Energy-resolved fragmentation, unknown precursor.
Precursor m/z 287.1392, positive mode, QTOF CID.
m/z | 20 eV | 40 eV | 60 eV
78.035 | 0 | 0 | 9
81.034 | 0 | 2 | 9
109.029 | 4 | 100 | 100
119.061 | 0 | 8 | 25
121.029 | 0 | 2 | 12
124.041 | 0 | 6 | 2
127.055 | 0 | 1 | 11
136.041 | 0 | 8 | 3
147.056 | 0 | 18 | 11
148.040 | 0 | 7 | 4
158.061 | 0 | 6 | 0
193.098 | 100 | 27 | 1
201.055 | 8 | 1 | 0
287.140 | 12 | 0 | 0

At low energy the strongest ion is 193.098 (C10H13N2O2+), but at high energy 109.029 (C6H5O2+) outgrows it.
Adduct: [M+H]+
Fragments: 193.098 C10H13N2O2+; 147.056 C8H7N2O+; 127.055 C10H7+; 121.029 C7H5O2+; 119.061 C7H7N2+; 109.029 C6H5O2+
Formula: C16H18N2O3
Smiles: o1ccc(COc2ccccc2)c1C(=O)N1CCC(N)C1
Name: 1-[3-(phenoxymethyl)furan-2-carbonyl]pyrrolidin-3-amine
